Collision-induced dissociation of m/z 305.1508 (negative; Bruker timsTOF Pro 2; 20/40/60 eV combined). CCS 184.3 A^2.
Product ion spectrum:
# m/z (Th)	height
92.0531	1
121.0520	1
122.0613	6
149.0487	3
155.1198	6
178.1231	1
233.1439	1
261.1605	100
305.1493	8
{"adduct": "[M-H]-", "fragments": "261.1605 C15H21N2O2-; 155.1198 C8H15N2O-; 122.0613 C7H8NO-", "formula": "C16H22N2O4", "rdbe": "7", "name": "5-[2-(3,3-dimethylpyrrolidin-1-yl)acetyl]-4H,5H,6H,7H-furo[3,2-c]pyridine-4-carboxylic acid", "smiles": "CC1(C)CCN(CC(=O)N2CCc3occc3C2C(=O)O)C1"}
